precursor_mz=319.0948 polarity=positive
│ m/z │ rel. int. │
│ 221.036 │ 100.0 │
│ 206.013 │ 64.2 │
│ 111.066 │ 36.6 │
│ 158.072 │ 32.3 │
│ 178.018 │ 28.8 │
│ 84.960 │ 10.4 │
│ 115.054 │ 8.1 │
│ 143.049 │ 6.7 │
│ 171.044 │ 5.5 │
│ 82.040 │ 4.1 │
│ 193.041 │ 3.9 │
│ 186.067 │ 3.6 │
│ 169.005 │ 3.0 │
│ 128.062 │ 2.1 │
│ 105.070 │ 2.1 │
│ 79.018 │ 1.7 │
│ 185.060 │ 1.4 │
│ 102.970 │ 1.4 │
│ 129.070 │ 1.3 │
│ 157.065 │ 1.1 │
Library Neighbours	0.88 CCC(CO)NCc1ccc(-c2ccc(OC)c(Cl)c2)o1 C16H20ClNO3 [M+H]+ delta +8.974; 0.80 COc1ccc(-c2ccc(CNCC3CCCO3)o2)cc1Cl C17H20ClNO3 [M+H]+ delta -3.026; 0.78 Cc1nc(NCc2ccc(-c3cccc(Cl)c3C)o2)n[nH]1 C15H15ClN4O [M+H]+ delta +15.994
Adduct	[M+H]+
Neutral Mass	318.0884
Candidate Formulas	C15H14F4O3 (-1.2 ppm), C10H20F2N2O3S2 (-2.6 ppm), C15H15ClN4O2 (-2.6 ppm); 41 CHNOPSFCl formulas within 5 ppm
Formula	C15H15ClN4O2
Fragments	221.036 C12H10ClO2+, 193.041 C11H10ClO+, 178.018 C10H7ClO+, 171.044 C11H7O2+, 143.049 C10H7O+, 111.066 C4H7N4+, 82.040 C3H4N3+
Smiles	c1(Cl)cc(-c2ccc(CNc3n[nH]c(C)n3)o2)ccc1OC
Instrument	Orbitrap ID-X
Collision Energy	60% (normalized)
